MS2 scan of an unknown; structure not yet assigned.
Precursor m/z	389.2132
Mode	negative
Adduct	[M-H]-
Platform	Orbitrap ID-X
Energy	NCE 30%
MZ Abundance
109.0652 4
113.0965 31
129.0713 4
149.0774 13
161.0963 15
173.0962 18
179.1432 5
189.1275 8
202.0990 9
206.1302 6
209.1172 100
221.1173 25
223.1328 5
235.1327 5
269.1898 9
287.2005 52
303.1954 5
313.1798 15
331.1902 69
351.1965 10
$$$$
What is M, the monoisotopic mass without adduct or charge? 390.2218. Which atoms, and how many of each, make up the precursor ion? C20H31F2O5-. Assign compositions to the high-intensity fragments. 331.1902 C20H27O4-; 221.1173 C13H17O3-; 209.1172 C12H17O3-; 173.0962 C12H13O-; 113.0965 C7H13O-. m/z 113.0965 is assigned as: C7H13O-. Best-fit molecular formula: C20H32F2O5. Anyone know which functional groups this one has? carboxylic acid; ketone; alcohol. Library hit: Prostan-1-oic acid, 16,16-difluoro-11-hydroxy-9,15-dioxo-, (11alpha)-. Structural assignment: CCCCC(F)(F)C(=O)CCC1C(O)CC(=O)C1CCCCCCC(=O)O.
